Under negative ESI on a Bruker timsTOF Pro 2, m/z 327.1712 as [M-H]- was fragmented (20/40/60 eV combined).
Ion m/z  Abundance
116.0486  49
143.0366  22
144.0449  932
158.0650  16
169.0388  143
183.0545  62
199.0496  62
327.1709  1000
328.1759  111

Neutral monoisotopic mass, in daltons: 328.1787
Candidate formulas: C19H24N2O3 (-0.7 ppm), C14H25ClN6O (+1.9 ppm), C15H20N8O (+7.5 ppm), C11H25FN4O6 (+8.1 ppm), C15H28N4S2 (+9.0 ppm); 36 CHNOPSFCl formulas within 10 ppm
Predicted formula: C19H24N2O3
Chemical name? N-[(1-hydroxy-3,3-dimethylcyclohexyl)methyl]-1-oxo-1,2-dihydroisoquinoline-4-carboxamide
Give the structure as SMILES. CC1(C)CCCC(O)(CNC(=O)c2c[nH]c(=O)c3ccccc23)C1
